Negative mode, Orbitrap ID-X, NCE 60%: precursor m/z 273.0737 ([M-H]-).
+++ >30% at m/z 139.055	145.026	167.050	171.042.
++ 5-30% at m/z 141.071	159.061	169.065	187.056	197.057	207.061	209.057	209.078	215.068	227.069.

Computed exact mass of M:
274.0817
Which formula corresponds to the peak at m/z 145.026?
C7H4F3-
Elemental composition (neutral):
C13H13F3O3
2D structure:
C1COCCC1(C(=O)O)c1cccc(C(F)(F)F)c1
